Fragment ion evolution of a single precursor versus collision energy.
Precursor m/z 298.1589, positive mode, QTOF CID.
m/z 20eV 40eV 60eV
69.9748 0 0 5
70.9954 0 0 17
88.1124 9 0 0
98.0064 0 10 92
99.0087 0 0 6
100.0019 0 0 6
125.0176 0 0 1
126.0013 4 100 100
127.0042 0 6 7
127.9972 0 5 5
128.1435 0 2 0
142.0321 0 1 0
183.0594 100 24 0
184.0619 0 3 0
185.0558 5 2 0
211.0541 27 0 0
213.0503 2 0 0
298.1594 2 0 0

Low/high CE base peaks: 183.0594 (C8H11N2OS+) / 126.0013 (C5H4NOS+).
1. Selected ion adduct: [M+H]+
2. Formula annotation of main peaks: 211.0541 C9H11N2O2S+, 183.0594 C8H11N2OS+, 126.0013 C5H4NOS+, 98.0064 C4H4NS+
3. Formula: C14H23N3O2S
4. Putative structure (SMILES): Cc1cc(C(=O)NC(C)(C)C(=O)NCC(C)(C)C)ns1
